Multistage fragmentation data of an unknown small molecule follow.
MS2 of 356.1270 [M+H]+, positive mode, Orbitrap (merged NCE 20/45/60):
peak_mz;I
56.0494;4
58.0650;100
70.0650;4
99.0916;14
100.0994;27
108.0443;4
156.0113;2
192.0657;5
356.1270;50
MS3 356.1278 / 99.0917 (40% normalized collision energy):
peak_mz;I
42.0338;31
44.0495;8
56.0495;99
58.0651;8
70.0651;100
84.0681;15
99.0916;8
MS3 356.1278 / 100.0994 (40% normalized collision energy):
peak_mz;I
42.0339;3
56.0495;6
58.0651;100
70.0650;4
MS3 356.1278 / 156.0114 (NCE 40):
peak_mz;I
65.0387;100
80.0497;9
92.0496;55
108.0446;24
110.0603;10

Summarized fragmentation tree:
C15H22N3O5S+, minus C10H11NO5S gives C5H11N2+
C15H22N3O5S+, minus C10H10NO5S gives C5H12N2+
C15H22N3O5S+, minus C9H16N2O3 gives C6H6NO2S+
formula	C15H21N3O5S
smiles	CN1CCN(S(=O)(=O)c2ccc(NC(=O)CCC(=O)O)cc2)CC1
